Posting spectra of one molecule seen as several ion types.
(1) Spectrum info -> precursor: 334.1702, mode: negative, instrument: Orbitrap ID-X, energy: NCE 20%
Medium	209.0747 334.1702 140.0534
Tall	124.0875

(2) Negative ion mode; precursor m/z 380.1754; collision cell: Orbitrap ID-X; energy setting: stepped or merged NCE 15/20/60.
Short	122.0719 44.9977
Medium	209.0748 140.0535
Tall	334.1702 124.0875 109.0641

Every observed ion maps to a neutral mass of 335.1775 from 334.1702 as [M-H]-; 335.1772 from 380.1754 as [M+HCOO]-.
Which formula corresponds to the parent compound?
C16H25N5OS
Key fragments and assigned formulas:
from the [M-H]- precursor, 209.0747 C10H13N2OS-; 140.0534 C7H10NS-; 124.0875 C6H10N3-
Canonical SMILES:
CCc1cc(NC(=O)NC(C)c2nc(C(C)(C)C)cs2)n(C)n1
Which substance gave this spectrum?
1-[1-(4-tert-butyl-1,3-thiazol-2-yl)ethyl]-3-(3-ethyl-1-methyl-1H-pyrazol-5-yl)urea
